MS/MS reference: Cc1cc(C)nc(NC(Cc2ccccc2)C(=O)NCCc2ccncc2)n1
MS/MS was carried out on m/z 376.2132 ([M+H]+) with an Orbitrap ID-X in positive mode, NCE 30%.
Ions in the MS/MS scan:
s [>30%]: 226.1339 [C14H16N3+]
m [5-30%]: 106.0650 [C7H8N+] 254.1289 [C15H16N3O+]
w [<5%]: 271.1556 [C15H19N4O+]
